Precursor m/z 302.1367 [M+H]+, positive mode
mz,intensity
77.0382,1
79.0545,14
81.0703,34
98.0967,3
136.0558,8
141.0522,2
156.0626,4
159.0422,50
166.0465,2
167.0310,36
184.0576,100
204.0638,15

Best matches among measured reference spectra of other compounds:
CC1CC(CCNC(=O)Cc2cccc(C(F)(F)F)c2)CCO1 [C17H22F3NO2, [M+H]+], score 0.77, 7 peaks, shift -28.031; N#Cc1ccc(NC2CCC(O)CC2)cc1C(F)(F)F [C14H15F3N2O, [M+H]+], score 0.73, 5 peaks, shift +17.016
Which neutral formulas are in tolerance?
C15H18F3NO2 (+1.5 ppm), C18H20FNS (-2.1 ppm), C11H20N5O3P (-3.2 ppm); 34 CHNOPSFCl formulas within 10 ppm
Predicted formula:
C15H18F3NO2
Molecular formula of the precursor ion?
C15H19F3NO2+
What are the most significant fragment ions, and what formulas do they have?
204.0638 C9H9F3NO+, 159.0422 C8H6F3+, 98.0967 C6H12N+, 81.0703 C6H9+, 79.0545 C6H7+
Contained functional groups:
amide; alcohol; benzene ring; trifluoromethyl
Predicted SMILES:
O=C(Cc1cccc(C(F)(F)F)c1)NC1CCC(O)CC1
MS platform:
Bruker timsTOF Pro 2
Which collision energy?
40 eV
Collision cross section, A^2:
169.6
